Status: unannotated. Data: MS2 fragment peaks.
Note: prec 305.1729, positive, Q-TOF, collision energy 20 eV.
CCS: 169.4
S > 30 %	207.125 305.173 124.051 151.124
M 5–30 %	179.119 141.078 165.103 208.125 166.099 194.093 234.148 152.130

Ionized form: [M+H]+. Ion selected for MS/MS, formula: C14H21N6O2+. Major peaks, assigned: 207.125 C10H15N4O+; 194.093 C9H12N3O2+; 166.099 C8H12N3O+; 165.103 C9H13N2O+; 141.078 C5H9N4O+; 124.051 C5H6N3O+. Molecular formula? C14H20N6O2. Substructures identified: amide; pyrazole. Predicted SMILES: Cc1c(C(=O)NC2CCCC2Oc2cnn(C)c2)nnn1C. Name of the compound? 1,5-dimethyl-N-[(1S,2R)-2-[(1-methyl-1H-pyrazol-4-yl)oxy]cyclopentyl]-1H-1,2,3-triazole-4-carboxamide.
